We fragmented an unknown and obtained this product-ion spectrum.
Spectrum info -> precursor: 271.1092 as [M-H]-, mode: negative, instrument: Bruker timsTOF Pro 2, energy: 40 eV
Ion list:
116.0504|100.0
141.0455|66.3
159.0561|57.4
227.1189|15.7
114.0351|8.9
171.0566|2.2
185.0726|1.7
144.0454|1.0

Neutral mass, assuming [M-H]-: 271.1092 + 1.0073 = 272.1165 Da.
Exam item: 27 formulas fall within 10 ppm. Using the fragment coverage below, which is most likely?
C15H16N2O3 +1.4 ppm, 100%
C8H13FN8O2 +7.1 ppm, 100%
C13H13FN6 -7.7 ppm, 94%
Rather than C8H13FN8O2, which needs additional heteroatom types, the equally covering C15H16N2O3 is selected (+1.4 ppm, RDBE 9).
Here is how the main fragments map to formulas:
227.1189 C14H15N2O-, loss of carbon dioxide (CO2)
159.0561 C9H7N2O-, loss of C6H8O2
141.0455 C9H5N2-, loss of C6H10O3
116.0504 C8H6N-, loss of C7H9NO3
114.0351 C8H4N-, loss of C7H11NO3
Final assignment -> 2-[1-(1H-indole-7-carbonyl)pyrrolidin-2-yl]acetic acid, C15H16N2O3, O=C(O)CC1CCCN1C(=O)c1cccc2cc[nH]c12
